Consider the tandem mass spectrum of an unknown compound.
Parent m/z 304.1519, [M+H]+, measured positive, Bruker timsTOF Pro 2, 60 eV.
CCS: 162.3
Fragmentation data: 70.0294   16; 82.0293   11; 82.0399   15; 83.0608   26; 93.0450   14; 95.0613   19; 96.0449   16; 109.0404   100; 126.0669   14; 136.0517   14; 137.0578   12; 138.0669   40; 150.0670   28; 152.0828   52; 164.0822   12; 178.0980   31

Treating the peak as [M+H]+ leaves a neutral of 304.1519 - 1.0073 = 303.1446 Da.
Formula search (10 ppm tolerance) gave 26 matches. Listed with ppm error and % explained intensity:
C13H17N7O2 +0.8 ppm, 100%
C10H18FN7O3 -2.9 ppm, 100%
C11H22N5O3P -4.6 ppm, 100%
Candidate C13H17N7O2 preferred (+0.8 ppm, RDBE 9); candidates such as C10H18FN7O3 achieve the same coverage only with more heteroatom kinds.
Taking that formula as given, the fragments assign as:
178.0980 C9H12N3O+, loss of C4H6N4O
152.0828 C7H10N3O+, loss of C6H8N4O
150.0670 C7H8N3O+, loss of C6H10N4O
138.0669 C6H8N3O+, loss of C7H10N4O
109.0404 C5H5N2O+, loss of C8H13N5O
Note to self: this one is N1(C(=O)Cn2cncn2)CCN(c2nccc(OC)n2)CC1, C13H17N7O2.
